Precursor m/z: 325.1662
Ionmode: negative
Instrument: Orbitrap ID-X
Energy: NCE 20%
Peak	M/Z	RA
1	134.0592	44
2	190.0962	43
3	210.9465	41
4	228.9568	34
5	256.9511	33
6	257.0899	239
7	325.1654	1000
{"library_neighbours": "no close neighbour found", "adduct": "[M-H]-", "formula": "C18H22N4O2", "rdbe": "10", "smiles": "Cc1cc(C(=O)N2CCC(NC(=O)c3ccccc3C)CC2)n[nH]1"}
